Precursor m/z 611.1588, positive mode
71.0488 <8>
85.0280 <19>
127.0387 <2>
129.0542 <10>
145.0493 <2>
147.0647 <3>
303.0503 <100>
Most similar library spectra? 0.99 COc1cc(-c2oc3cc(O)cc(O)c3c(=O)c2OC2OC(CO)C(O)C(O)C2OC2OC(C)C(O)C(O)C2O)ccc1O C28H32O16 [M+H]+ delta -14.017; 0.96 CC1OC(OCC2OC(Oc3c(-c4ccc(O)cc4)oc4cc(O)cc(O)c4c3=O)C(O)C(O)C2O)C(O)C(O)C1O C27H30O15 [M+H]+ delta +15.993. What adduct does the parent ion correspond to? [M+H]+. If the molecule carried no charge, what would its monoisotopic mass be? 610.1534. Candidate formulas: C25H36Cl2N2O9S (-0.5 ppm), C29H24ClN10O2P (+0.9 ppm), C27H30O16 (-3.1 ppm), C23H37ClF2O10S2 (+5.0 ppm); 513 CHNOPSFCl formulas within 5 ppm. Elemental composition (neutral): C27H30O16. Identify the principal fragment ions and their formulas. 303.0503 C15H11O7+, 129.0542 C6H9O3+, 85.0280 C4H5O2+, 71.0488 C4H7O+. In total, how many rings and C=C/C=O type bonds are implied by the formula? 13. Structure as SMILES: CC1OC(OCC2OC(Oc3c(-c4ccc(O)c(O)c4)oc4cc(O)cc(O)c4c3=O)C(O)C(O)C2O)C(O)C(O)C1O. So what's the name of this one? RUTIN. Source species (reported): Hypericum perforatum, Styphnolobium japonicum, Vitis vinifera, among others. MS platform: Orbitrap ID-X. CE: NCE 20.
